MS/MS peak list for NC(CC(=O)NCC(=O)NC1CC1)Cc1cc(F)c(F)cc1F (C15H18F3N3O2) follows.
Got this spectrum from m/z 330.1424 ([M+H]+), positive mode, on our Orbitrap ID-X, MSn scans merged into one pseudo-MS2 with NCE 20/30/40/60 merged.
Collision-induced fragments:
174.0524[35%]  154.0461[35%]  127.0352[100%]  107.0291[13%]  101.0196[22%]
58.0650[14%]  57.0134[13%]  51.0041[7%]
